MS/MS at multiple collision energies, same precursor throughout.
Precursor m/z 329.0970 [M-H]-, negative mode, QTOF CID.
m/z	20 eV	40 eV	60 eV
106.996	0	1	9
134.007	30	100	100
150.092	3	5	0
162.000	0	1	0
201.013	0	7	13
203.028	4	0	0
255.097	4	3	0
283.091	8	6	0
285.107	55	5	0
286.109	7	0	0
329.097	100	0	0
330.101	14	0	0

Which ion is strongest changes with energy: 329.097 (C17H17N2O3S-) at the low end, 134.007 (C7H4NS-) at the high end.
{"fragments": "285.107 C16H17N2OS-; 201.013 C10H5N2OS-; 134.007 C7H4NS-", "formula": "C17H18N2O3S", "smiles": "O=C(O)C1CC2CCCCC2N1C(=O)c1ccc2ncsc2c1"}
